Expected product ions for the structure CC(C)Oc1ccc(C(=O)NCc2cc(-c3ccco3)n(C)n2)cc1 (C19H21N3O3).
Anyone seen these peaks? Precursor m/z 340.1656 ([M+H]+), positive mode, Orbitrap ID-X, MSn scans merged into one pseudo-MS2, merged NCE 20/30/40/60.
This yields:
**minor [0-5%]** 90.046 [C7H6+] 93.033 [C6H5O+]
**moderate [5-30%]** 89.038 [C7H5+] 111.044 340.164 [C19H22N3O3+]
**major [30-100%]** 65.038 [C5H5+] 121.028 [C7H5O2+] 161.071 [C9H9N2O+] 163.075 [C10H11O2+]
